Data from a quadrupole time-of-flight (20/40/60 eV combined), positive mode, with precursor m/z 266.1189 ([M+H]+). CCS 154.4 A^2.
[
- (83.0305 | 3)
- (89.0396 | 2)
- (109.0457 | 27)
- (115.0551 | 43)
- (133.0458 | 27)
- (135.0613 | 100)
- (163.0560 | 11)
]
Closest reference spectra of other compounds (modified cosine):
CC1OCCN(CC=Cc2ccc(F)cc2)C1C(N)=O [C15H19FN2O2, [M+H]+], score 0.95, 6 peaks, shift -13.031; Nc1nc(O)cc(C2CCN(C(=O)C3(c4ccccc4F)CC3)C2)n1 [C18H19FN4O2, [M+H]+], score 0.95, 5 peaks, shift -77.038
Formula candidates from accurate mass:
C14H16FNO3 (+0.8 ppm), C9H17ClFN5O (+4.0 ppm), C9H19N3O4S (+7.5 ppm), C12H16ClN5 (+8.3 ppm), C12H13F2N5 (-8.6 ppm); 17 CHNOPSFCl formulas within 10 ppm
Empirical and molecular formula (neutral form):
C14H16FNO3
Fragment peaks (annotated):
163.0560 C10H8FO+; 135.0613 C9H8F+; 133.0458 C9H6F+; 109.0457 C7H6F+
Suggested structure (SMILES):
CCN(CC(=O)O)C(=O)C1(c2ccccc2F)CC1
Give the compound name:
2-{N-ethyl-1-[1-(2-fluorophenyl)cyclopropyl]formamido}acetic acid
